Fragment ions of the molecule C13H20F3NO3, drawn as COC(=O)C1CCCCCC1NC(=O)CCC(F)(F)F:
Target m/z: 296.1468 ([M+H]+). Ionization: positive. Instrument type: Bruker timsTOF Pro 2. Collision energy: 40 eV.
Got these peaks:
mz 67.0542; rel 0.143; assignment C5H7+ / mz 93.0699; rel 0.089; assignment C7H9+ / mz 95.0857; rel 1.000; assignment C7H11+ / mz 112.1122; rel 0.022; assignment C7H14N+ / mz 123.0809; rel 0.548; assignment C8H11O+
Ion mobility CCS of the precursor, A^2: 158.8
